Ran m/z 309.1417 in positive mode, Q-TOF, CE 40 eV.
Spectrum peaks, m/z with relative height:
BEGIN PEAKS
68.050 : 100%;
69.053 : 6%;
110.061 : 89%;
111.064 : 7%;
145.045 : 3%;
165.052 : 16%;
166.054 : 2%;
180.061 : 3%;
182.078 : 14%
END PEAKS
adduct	[M+H]+
neutral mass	308.1336
precursor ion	C16H19F2N2O2+
fragments	182.078 C10H10F2N+, 165.052 C10H7F2+, 110.061 C6H8NO+, 68.050 C4H6N+
formula	C16H18F2N2O2
rdbe	8
groups	alcohol, tertiary amine, benzene ring, pyrrolidine, aryl fluoride
smiles	Cc1noc(C)c1CN1CC(O)CC1c1ccc(F)c(F)c1
name	5-(3,4-difluorophenyl)-1-[(3,5-dimethyl-1,2-oxazol-4-yl)methyl]pyrrolidin-3-ol
